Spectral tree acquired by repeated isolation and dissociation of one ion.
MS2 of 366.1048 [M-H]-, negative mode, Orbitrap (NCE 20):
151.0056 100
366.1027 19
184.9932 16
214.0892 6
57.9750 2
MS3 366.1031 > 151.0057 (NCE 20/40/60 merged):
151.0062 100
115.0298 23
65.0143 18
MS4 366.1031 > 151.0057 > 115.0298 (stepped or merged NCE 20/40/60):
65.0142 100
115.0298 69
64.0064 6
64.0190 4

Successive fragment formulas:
C17H21ClN3O2S- -(C10H17NO2S)-> C7H4ClN2- -(ClH)-> C7H3N2-
Q: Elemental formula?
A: C17H22ClN3O2S
Q: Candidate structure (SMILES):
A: CCCCCCNC(=O)CC1SC(Nc2ccc(Cl)cc2)=NC1=O
